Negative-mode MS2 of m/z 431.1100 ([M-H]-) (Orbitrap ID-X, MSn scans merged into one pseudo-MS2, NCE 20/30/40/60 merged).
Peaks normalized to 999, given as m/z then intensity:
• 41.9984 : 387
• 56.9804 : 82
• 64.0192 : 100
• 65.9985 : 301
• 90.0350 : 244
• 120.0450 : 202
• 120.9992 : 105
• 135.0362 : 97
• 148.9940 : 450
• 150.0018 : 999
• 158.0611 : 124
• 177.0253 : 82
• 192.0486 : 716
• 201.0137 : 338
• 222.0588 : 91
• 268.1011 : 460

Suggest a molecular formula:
C21H24N2O4S2
Fragment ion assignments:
268.1011 C13H18NO3S-, 192.0486 C10H10NOS-, 150.0018 C7H4NOS-
Notable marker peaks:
41.9984 = cyanate
Structural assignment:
CCOC(=O)c1c(NC(=S)NC(=O)c2ccccc2)sc2c1CC(C(C)C)OC2
